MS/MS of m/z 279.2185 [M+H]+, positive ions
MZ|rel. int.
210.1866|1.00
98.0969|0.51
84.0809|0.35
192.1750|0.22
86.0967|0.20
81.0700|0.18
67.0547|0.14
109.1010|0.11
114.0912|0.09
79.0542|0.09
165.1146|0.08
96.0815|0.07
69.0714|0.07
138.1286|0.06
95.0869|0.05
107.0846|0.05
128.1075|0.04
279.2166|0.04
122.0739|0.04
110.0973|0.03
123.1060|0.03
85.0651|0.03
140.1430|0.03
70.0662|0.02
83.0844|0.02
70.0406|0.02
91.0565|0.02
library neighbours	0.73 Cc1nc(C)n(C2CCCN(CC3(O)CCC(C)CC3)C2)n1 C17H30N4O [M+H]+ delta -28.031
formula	C15H26N4O
smiles	C1CCCC1CC(O)CN1CCC(n2cncn2)CC1
name	1-cyclopentyl-3-[4-(1H-1,2,4-triazol-1-yl)piperidin-1-yl]propan-2-ol
instrument	Bruker timsTOF Pro 2
collision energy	40 eV
ccs	171.0
